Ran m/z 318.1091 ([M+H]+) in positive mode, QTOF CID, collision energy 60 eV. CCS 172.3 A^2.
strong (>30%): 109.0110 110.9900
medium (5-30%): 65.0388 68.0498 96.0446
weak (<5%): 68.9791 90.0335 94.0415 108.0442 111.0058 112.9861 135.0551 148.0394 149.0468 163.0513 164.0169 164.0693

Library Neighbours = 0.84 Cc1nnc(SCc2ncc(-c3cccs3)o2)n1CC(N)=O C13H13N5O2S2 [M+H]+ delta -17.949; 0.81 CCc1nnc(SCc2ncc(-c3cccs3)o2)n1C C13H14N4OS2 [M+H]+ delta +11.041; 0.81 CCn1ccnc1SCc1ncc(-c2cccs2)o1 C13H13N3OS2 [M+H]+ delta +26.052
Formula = C15H15N3O5
Fragments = 96.0446 C5H6NO+, 68.0498 C4H6N+
Smiles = c1(C)cc(Cn2c(-c3ccc(OC)c(OC)c3)noc2=O)on1
